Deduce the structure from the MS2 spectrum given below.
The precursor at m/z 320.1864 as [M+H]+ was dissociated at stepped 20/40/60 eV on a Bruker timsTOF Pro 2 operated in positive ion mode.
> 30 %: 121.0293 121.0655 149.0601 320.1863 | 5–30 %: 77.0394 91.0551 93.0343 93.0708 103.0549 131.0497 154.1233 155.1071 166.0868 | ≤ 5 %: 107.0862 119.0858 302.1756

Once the [M+H]+ adduct is accounted for, M = 320.1864 - 1.0073 = 319.1791 Da.
Candidates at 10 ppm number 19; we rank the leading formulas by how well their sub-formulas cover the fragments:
C18H25NO4 +2.4 ppm, 100%
C11H25N7O2S +0.2 ppm, 66%
C9H24F3N7S +7.9 ppm, 57%
C12H26N5O3P +5.6 ppm, 45%
C18H25NO4 (+2.4 ppm, RDBE 7) gives the best fit to the product ions.
Fragment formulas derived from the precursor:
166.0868 C9H12NO2+, loss of C9H14O2
149.0601 C9H9O2+, loss of C9H17NO2
131.0497 C9H7O+, loss of C9H19NO3
121.0655 C8H9O+, loss of C10H17NO3
121.0293 C7H5O2+, loss of C11H21NO2
Substructure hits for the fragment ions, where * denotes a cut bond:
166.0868 *NC(=O)c1ccccc1OCC
149.0601 *C(=O)c1ccccc1OCC
121.0655 *c1ccccc1OCC
121.0293 *Oc1ccccc1C(*)=O
On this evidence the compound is 2-ethoxy-N-{[1-(hydroxymethyl)-6-oxabicyclo[3.2.1]octan-5-yl]methyl}benzamide (C18H25NO4), SMILES CCOc1ccccc1C(=O)NCC12CCCC(CO)(CO1)C2.
